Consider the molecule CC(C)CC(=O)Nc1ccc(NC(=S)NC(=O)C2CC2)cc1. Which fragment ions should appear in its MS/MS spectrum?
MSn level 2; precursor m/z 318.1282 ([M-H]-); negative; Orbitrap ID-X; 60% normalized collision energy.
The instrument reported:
41.998 (0.07) = CNO-
57.975 (0.11) = CNS-
84.045 (0.28) = C4H6NO-
117.045 (0.14) = C7H5N2-
131.048 (0.15)
149.017 (0.47) = C7H5N2S-
158.035 (1.00)
201.102 (0.34)
215.105 (0.13)
233.075 (0.22) = C12H13N2OS-
